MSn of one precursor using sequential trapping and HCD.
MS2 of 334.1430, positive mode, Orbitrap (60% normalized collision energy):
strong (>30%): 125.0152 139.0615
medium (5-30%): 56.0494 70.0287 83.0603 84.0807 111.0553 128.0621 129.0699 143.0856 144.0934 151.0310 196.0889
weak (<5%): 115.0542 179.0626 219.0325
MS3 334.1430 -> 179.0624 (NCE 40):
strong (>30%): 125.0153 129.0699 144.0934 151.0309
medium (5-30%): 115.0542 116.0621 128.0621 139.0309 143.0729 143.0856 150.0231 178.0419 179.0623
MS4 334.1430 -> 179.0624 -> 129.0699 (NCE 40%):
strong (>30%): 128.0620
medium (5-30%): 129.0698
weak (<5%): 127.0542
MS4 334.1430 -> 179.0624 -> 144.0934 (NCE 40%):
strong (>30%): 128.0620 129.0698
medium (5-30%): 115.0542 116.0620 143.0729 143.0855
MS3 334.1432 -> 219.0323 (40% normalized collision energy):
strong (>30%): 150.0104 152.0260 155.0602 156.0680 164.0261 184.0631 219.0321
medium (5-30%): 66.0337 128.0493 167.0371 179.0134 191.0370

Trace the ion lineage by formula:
C16H21ClN5O+ -(C5H9N5O)-> C11H12Cl+ -(CH3Cl)-> C10H9+
C16H21ClN5O+ -(C5H9N5O)-> C11H12Cl+ -(Cl)-> C11H12+
Selected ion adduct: [M+H]+
Q: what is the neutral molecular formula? C16H20ClN5O
Structural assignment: Cc1c(NC(=O)N2CCC(c3ccc(Cl)cc3)CC2)nnn1C
Which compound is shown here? 4-(4-chlorophenyl)-N-(1,5-dimethyl-1H-1,2,3-triazol-4-yl)piperidine-1-carboxamide
